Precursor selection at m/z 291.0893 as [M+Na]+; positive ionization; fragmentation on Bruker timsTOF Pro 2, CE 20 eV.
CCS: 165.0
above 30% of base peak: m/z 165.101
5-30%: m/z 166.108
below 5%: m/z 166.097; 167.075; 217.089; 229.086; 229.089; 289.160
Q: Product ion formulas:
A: 166.108 C7H15N2NaO+, 165.101 C7H14N2NaO+
Q: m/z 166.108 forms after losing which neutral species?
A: C4HN2OS
Q: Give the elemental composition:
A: C11H16N4O2S
Q: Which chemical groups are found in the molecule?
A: lactam; urea; thiazole
Q: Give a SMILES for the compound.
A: CCN1CCCN(C(=O)Nc2nccs2)CC1=O
